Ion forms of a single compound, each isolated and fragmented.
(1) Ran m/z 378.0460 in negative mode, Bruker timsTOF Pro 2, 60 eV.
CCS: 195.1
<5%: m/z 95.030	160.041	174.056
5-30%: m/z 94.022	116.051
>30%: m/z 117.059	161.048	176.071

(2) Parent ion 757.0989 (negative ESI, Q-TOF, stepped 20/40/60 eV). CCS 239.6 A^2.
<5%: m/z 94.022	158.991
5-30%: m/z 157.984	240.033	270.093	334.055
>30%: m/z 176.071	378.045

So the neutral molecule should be 379.0533 from 378.0460 as [M-H]-; 379.0531 from 757.0989 as [2M-H]-.
Best-fit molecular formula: C17H14FNO6S. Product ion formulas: from the [2M-H]- precursor, 378.045 C17H13FNO6S-, 334.055 C16H13FNO4S-, 176.071 C10H10NO2-, 157.984 C6H3FO2S-. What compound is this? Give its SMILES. N1(S(=O)(=O)c2cc(C(=O)O)ccc2F)CCc2cc(C(=O)OC)ccc21.
